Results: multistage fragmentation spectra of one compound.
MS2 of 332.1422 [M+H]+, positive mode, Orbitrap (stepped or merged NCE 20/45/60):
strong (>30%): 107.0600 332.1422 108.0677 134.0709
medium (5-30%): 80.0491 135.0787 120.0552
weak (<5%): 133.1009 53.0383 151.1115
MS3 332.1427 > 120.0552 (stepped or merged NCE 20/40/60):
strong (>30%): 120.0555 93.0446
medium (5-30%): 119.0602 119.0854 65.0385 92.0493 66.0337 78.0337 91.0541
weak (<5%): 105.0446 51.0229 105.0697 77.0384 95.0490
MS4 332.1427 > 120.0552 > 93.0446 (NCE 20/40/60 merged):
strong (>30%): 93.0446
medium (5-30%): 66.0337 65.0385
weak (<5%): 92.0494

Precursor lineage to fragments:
C17H22N3O2S+ -(C11H16O2S)-> C6H6N3+ -(CHN)-> C5H5N2+
formula: C17H21N3O2S
smiles: Cc1cc(C)c(C)c(S(=O)(=O)N2CCc3ncncc3C2)c1C
